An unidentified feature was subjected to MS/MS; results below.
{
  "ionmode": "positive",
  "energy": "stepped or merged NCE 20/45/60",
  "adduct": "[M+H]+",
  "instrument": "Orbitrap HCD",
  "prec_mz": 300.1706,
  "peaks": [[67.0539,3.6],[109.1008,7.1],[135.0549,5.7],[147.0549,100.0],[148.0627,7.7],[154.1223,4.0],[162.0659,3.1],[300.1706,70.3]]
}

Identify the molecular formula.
C17H21N3O2
Give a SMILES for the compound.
CC1(C(=O)NCc2ccc3oc(N)nc3c2)CC2CCC1C2
So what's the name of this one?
N-[(2-amino-1,3-benzoxazol-5-yl)methyl]-2-methylbicyclo[2.2.1]heptane-2-carboxamide
